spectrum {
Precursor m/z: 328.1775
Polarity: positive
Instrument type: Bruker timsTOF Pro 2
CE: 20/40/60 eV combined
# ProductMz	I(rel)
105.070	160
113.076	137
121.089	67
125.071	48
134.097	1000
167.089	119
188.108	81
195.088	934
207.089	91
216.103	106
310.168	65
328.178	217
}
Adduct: [M+H]+
Neutral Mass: 327.1695
Precursor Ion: C17H22N5O2+
Fragments: 310.168 C17H20N5O+, 216.103 C13H14NO2+, 207.089 C9H11N4O2+, 195.088 C8H11N4O2+, 188.108 C12H14NO+, 134.097 C9H12N+, 121.089 C8H11N+, 105.070 C8H9+
Neutral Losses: H2O (water) to 310.168
Formula: C17H21N5O2
Rdbe: 10
Groups: amide, lactam, benzene ring
Smiles: N1(c2cccc(C)c2C)CC(C(=O)Nc2nnn(C)c2C)CC1=O
